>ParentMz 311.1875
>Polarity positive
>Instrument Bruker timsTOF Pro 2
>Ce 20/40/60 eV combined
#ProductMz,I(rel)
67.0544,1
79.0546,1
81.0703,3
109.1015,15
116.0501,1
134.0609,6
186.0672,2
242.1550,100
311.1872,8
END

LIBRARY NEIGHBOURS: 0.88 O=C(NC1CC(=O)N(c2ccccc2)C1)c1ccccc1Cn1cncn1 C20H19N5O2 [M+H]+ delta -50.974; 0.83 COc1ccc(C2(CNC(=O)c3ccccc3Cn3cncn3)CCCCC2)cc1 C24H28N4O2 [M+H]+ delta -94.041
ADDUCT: [M+H]+
CANDIDATE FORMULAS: C10H24ClFN8 (+1.9 ppm), C18H22N4O (+2.8 ppm), C18H30S2 (+4.3 ppm), C11H19FN10 (+7.8 ppm); 23 CHNOPSFCl formulas within 10 ppm
FORMULA: C18H22N4O
FRAGMENTS: 242.1550 C16H20NO+, 134.0609 C8H8NO+, 109.1015 C8H13+
SMILES: c1(C(=O)NCC23CCC(CC2)C3)ccccc1Cn1cncn1
